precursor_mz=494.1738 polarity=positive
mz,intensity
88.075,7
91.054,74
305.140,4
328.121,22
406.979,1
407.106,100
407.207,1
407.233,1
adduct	[M+H]+
candidate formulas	C18H31N5O7S2 (+0.1 ppm), C19H21F6N7O2 (+0.9 ppm), C26H27N3O5S (-1.3 ppm), C19H38ClFNO4PS2 (+2.6 ppm); 167 CHNOPSFCl formulas within 5 ppm
formula	C26H27N3O5S
precursor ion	C26H28N3O5S+
neutral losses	C4H9NO (morpholine) to 407.106
smiles	CS(=O)(=O)N(Cc1ccccc1)c1ccccc1C(=O)Nc1ccccc1C(=O)N1CCOCC1
instrument	Orbitrap ID-X
collision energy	20% (normalized)
